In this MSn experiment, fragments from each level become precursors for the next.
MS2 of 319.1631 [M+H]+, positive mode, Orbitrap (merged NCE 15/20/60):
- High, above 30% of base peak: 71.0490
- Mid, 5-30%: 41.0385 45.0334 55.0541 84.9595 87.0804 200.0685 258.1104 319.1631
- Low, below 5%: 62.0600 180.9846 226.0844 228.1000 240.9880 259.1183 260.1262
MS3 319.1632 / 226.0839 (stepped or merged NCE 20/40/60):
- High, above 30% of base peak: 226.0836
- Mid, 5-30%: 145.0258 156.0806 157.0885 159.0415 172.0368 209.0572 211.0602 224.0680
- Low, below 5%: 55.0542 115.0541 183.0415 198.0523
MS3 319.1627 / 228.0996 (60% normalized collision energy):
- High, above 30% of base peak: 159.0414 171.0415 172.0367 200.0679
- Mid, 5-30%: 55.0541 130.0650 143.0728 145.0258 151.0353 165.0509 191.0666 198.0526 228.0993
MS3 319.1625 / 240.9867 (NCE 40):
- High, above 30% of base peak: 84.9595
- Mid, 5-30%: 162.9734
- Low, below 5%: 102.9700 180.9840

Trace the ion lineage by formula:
C15H22F3N2O2+, minus C3H11NO2 gives C12H11F3N+
C15H22F3N2O2+, minus C3H9NO2 gives C12H13F3N+
Formula	C15H21F3N2O2
Smiles	c1cc(C(F)(F)F)ccc1C(CCCCOC)=NOCCN
Name	fluvoxamine
